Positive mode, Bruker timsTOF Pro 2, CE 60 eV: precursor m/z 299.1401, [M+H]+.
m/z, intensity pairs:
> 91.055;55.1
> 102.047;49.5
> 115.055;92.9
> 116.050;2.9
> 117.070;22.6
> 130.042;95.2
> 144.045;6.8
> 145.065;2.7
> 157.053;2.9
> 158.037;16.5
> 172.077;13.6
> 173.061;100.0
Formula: C17H18N2O3
Groups: amide; benzene ring; furan
Smiles: CCc1ccc2occ(C(=O)NCc3cnc(CC)o3)c2c1
